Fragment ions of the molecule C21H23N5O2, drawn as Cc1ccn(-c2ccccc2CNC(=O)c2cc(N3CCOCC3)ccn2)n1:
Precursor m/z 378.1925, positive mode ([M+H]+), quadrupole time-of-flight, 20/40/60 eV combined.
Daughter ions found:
103.0550:4 118.0662:3[C8H8N+] 127.0548:4 128.0537:3 130.0658:12[C9H8N+] 143.0737:3 144.0816:19 154.0659:11[C11H8N+] 156.0690:12[C10H8N2+] 170.0845:2[C11H10N2+] 171.0928:76[C11H11N2+] 378.1934:100[C21H24N5O2+]
